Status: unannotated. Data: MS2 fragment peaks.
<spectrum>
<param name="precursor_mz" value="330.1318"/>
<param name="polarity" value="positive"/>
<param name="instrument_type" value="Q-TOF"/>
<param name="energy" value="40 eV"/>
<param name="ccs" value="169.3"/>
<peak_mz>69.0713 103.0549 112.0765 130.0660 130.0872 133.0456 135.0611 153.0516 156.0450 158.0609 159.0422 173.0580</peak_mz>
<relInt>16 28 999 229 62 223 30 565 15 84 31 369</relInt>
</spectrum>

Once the [M+H]+ adduct is accounted for, M = 330.1318 - 1.0073 = 329.1245 Da.
formula_candidates=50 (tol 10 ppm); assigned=C16H18F3NO3; error=+2.0 ppm; rdbe=7
Breaking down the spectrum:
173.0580 C9H8F3+, loss of C7H11NO3
159.0422 C8H6F3+, loss of C8H13NO3
130.0872 C6H12NO2+, loss of C10H7F3O
112.0765 C6H10NO+, loss of C10H9F3O2
Record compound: rac-(1R,3S)-3-{3-[2-(trifluoromethyl)phenyl]propanamido}cyclopentane-1-carboxylic acid [C16H18F3NO3] O=C(CCc1ccccc1C(F)(F)F)NC1CCC(C(=O)O)C1
